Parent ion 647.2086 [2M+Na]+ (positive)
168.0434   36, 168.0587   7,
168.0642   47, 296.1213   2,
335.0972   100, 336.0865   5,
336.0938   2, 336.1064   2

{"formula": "C15H15F3N2O2", "smiles": "OC1(C(F)(F)F)CCN(Cc2cc(-c3ccccc3)on2)C1", "instrument": "Bruker timsTOF Pro 2", "collision_energy": "40 eV", "ccs": "240.8"}
